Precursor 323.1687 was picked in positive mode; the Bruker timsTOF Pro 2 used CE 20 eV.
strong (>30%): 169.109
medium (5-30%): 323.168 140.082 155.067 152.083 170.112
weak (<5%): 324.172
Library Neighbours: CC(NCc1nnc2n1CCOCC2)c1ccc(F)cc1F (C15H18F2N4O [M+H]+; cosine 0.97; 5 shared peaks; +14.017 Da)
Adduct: [M+H]+
Neutral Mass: 322.1605
Candidate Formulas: C13H21F3N4O2 (-0.7 ppm), C11H26N6OS2 (+1.5 ppm), C16H20F2N4O (+2.8 ppm), C15H22N4O4 (-8.3 ppm); 29 CHNOPSFCl formulas within 10 ppm
Formula: C16H20F2N4O
Fragments: 169.109 C7H13N4O+; 155.067 C9H9F2+; 152.083 C7H10N3O+; 140.082 C6H10N3O+
Rdbe: 8
Smiles: CC(C)(NCc1nnc2n1CCOCC2)c1ccc(F)c(F)c1
